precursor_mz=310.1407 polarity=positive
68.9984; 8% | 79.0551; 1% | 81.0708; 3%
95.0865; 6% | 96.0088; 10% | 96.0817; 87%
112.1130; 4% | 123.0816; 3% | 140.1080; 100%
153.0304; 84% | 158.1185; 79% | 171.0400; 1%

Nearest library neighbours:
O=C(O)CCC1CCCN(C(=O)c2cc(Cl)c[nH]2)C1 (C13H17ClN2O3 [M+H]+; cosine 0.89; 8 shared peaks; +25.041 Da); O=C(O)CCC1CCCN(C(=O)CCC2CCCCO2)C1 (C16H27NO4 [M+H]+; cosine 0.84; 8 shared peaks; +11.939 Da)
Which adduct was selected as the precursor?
[M+H]+
Molecular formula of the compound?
C14H19N3O5
Which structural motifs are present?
carboxylic acid; amide; piperidine; pyrimidine
Identify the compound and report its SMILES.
Cn1c(=O)[nH]cc(C(=O)N2CCCC(CCC(=O)O)C2)c1=O
MS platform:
Bruker timsTOF Pro 2
Energy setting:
40 eV
Collision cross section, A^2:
166.6
